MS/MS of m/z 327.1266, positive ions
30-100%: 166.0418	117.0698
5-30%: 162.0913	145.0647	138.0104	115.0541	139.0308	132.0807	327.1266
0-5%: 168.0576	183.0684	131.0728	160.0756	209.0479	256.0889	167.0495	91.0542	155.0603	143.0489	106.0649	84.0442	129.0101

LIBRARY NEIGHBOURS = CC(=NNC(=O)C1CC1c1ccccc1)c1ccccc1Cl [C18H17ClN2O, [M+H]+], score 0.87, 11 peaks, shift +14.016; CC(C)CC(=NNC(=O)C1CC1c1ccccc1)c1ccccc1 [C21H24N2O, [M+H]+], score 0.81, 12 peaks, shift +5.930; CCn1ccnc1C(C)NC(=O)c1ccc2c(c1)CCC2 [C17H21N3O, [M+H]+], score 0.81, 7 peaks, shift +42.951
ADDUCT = [M+H]+
FORMULA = C19H19ClN2O
SMILES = CCC(=NNC(=O)C1CC1c1ccccc1)c1cccc(Cl)c1
INSTRUMENT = Orbitrap ID-X
COLLISION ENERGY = 30% (normalized)
